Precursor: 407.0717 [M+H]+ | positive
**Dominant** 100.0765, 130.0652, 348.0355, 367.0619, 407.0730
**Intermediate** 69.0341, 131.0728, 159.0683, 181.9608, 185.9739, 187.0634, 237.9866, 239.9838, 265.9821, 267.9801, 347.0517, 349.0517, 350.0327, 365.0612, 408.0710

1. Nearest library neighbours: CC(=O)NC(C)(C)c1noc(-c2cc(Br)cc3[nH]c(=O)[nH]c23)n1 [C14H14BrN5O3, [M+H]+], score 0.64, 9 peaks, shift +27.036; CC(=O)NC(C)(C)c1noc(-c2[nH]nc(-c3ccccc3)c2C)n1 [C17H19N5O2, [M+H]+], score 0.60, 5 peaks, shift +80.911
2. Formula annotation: C17H19BrN4O3
3. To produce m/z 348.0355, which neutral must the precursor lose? C2H5NO
4. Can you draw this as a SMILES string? CC(=O)NC(C)(C)c1noc(C2CCN(c3ccccc3Br)C2=O)n1
5. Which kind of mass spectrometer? Bruker timsTOF Pro 2
6. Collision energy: 20/40/60 eV combined
7. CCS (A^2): 184.5
